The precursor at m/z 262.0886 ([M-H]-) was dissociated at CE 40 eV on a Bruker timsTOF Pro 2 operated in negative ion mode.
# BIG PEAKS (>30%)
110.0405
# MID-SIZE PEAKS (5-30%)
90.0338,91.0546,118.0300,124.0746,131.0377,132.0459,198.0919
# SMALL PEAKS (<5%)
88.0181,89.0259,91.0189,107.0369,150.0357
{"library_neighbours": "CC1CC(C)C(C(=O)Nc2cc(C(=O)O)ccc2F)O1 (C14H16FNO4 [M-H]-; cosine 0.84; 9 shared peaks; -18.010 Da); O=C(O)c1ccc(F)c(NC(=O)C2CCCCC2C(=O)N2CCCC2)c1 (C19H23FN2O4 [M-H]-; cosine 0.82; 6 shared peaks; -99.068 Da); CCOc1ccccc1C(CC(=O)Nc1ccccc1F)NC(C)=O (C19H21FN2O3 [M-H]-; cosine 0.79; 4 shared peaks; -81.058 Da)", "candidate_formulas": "C14H14FNO3 (+0.4 ppm), C11H15F2NO4 (-3.9 ppm), C9H18ClN5S (-4.8 ppm); 20 CHNOPSFCl formulas within 10 ppm", "formula": "C14H14FNO3", "precursor_ion": "C14H13FNO3-", "fragments": "132.0459 C8H6NO-, 131.0377 C8H5NO-, 110.0405 C6H5FN-, 91.0546 C7H7-, 90.0338 C6H4N-", "name": "3-[2-(cyclopent-2-en-1-yl)acetamido]-4-fluorobenzoic acid", "smiles": "C1C=CC(CC(=O)Nc2cc(C(=O)O)ccc2F)C1"}
